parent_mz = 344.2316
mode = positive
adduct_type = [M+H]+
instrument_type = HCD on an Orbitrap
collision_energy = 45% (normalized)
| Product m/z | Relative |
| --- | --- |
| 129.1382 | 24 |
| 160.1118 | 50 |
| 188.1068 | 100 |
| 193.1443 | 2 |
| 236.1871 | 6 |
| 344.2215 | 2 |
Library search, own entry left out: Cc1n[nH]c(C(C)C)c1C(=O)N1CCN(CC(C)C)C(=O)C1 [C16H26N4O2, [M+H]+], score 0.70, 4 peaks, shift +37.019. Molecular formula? C20H29N3O2. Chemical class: Carboxylic acids and derivatives / Amino acids, peptides, and analogues. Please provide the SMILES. C(C(=O)N1CCN(CCC)CC1)N1C(=O)C(C)(C)c2cc(C)ccc21. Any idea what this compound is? 3,3,5-TRIMETHYL-1-[2-OXO-2-(4-PROPYLPIPERAZIN-1-YL)ETHYL]-2,3-DIHYDRO-1H-INDOL-2-ONE.
